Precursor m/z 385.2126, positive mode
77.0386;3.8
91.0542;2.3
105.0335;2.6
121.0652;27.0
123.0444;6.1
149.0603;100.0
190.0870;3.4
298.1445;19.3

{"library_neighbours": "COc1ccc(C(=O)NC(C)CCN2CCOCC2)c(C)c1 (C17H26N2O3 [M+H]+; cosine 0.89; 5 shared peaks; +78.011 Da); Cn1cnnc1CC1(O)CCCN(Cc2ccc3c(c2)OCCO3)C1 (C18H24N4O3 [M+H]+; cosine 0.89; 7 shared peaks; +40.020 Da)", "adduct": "[M+H]+", "formula": "C22H28N2O4", "fragments": "298.1445 C18H20NO3+, 149.0603 C9H9O2+, 123.0444 C7H7O2+, 121.0652 C8H9O+, 77.0386 C6H5+", "groups": "methoxy; secondary amine; tertiary amine; benzene ring; morpholine", "smiles": "COc1ccc(C(CNCc2ccc3c(c2)OCCO3)N2CCOCC2)cc1", "name": "[(2,3-dihydro-1,4-benzodioxin-6-yl)methyl][2-(4-methoxyphenyl)-2-(morpholin-4-yl)ethyl]amine", "instrument": "Bruker timsTOF Pro 2", "collision_energy": "20/40/60 eV combined", "ccs": "189.9"}
